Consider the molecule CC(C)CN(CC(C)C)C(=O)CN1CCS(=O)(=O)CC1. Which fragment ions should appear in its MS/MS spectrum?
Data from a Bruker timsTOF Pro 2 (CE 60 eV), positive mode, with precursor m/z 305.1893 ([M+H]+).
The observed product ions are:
high, > 30 %: 148.0431 [C5H10NO2S+]. mid, 5–30 %: 82.0656 [C5H8N+] / 83.0727 [C5H9N+] / 104.0168 [C3H6NOS+] / 120.0118 [C3H6NO2S+].
Collision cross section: 177.4
